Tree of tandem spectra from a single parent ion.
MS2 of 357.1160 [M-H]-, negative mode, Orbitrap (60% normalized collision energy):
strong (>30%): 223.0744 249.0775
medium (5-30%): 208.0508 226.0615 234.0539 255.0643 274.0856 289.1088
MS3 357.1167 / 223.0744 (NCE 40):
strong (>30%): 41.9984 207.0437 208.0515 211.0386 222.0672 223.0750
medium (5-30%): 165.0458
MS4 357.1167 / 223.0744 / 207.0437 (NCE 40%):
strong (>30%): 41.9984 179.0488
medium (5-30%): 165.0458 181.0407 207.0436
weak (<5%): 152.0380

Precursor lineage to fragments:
C18H15F2N4O2-, minus C5H6F2NO gives C13H9N3O-, minus CH4 gives C12H5N3O-
- Identify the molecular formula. C18H16F2N4O2
- Output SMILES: Cn1c(=O)[nH]c2ncc(-c3cccc(C(=O)NC4(C(F)F)CC4)c3)cc21
